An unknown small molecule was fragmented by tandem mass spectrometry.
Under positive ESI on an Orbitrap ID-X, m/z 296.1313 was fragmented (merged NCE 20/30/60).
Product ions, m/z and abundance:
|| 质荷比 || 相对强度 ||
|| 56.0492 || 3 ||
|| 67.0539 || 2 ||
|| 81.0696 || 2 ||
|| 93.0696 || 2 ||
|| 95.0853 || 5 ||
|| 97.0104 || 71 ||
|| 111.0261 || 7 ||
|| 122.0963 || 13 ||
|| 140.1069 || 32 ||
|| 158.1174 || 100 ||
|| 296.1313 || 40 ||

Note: [M+H]+ assumed; M = 296.1313 - 1.0073 = 295.1240 Da.
Mass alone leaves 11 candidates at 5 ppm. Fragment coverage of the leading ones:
C15H21NO3S -0.6 ppm, 100%
C9H22N5O2PS +2.8 ppm, 100%
C12H22FNO4S -4.5 ppm, 100%
C8H18FN7O2S +4.6 ppm, 100%
Coverage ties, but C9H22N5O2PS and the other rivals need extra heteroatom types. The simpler C15H21NO3S is right (-0.6 ppm; RDBE 6).
Taking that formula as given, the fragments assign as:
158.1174 C8H16NO2+, loss of C7H6OS
140.1069 C8H14NO+, loss of C7H8O2S
122.0963 C8H12N+, loss of C7H10O3S
111.0261 C6H7S+, loss of C9H15NO3
97.0104 C5H5S+, loss of C10H17NO3
95.0853 C7H11+, loss of C8H11NO3S
56.0492 C3H6N+, loss of C12H16O3S
Candidate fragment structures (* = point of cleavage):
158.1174 *N1CCC(CCC(=O)O)CC1
111.0261 *CCc1cccs1
97.0104 *Cc1cccs1
In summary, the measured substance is O=C(O)CCC1CCN(C(=O)CCc2cccs2)CC1, of composition C15H21NO3S.
